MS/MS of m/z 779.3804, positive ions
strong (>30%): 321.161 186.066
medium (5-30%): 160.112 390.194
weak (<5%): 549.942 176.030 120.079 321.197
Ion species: [2M+H]+. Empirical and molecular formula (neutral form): C22H23N5O2. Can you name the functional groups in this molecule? amide, lactam, benzene ring. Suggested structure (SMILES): Cc1ccc(N2CCCC(NC(=O)c3ccccc3Cn3cncn3)C2=O)cc1. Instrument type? Bruker timsTOF Pro 2. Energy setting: 60 eV. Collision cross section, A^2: 259.6.
